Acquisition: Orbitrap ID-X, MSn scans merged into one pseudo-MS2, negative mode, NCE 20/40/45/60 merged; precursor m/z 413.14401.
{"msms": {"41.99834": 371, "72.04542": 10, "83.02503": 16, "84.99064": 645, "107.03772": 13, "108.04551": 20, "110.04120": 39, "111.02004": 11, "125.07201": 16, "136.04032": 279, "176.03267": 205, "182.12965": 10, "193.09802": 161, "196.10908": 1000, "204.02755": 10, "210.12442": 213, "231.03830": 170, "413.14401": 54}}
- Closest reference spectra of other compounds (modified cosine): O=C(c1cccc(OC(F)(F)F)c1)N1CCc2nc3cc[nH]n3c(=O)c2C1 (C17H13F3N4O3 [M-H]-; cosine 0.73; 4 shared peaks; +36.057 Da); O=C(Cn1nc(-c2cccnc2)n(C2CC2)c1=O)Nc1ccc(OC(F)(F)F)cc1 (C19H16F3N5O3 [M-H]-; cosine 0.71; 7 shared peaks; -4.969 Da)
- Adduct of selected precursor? [M-H]-
- Formulas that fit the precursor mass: C18H21F3N4O4 (-0.5 ppm), C16H26N6O3S2 (+1.2 ppm), C17H25F3O8 (+2.7 ppm), C17H19FN10S (+3.4 ppm); 88 CHNOPSFCl formulas within 5 ppm
- Empirical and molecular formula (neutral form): C18H21F3N4O4
- What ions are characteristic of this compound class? 41.99834 = cyanate
- Anyone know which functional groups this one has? amide, imide, tertiary amine, urea, benzene ring, piperidine, trifluoromethyl
- In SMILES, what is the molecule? CCN1CCC2(CC1)NC(=O)N(CC(=O)Nc1ccc(OC(F)(F)F)cc1)C2=O
